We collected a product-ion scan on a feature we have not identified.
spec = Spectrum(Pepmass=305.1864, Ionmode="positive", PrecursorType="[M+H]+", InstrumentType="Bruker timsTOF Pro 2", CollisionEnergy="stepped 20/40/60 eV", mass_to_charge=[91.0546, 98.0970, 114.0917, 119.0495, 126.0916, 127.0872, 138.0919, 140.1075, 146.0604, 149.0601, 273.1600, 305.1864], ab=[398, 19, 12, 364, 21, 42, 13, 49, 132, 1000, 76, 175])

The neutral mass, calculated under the [M+H]+ assumption, is 305.1864 - 1.0073 = 304.1791 Da.
Even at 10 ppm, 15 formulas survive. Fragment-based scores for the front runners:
C10H24N8OS -0.8 ppm, 30%
C17H24N2O3 +1.4 ppm, 100%
C12H25ClN6O +4.2 ppm, 58%
The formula C17H24N2O3 best accounts for the observed fragments, at +1.4 ppm and RDBE 7.
Product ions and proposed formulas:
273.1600 C16H21N2O2+, loss of methanol (CH4O)
149.0601 C9H9O2+, loss of C8H16N2O
146.0604 C9H8NO+, loss of C8H17NO2
119.0495 C8H7O+, loss of C9H18N2O2
91.0546 C7H7+, loss of C10H18N2O3; benzyl/tropylium
The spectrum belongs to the C17H24N2O3 compound COCc1ccccc1C(=O)NCC1CN(C2CC2)CCO1.
